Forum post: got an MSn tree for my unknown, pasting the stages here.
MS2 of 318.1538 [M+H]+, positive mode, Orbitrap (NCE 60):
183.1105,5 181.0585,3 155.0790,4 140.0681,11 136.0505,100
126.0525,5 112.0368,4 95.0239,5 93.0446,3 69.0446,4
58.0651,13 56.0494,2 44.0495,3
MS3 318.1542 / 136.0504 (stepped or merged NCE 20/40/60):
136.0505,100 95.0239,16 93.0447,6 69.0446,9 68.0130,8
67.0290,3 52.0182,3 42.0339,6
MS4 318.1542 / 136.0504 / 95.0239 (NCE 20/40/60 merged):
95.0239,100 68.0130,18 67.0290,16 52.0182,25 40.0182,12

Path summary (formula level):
C13H19F3N5O+, minus C7H13F3N2 gives C6H6N3O+, minus C2H3N gives C4H3N2O+
Which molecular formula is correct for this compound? C13H18F3N5O. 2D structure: Cc1nccc(NC(=O)N2CCCN(CC(F)(F)F)CC2)n1.
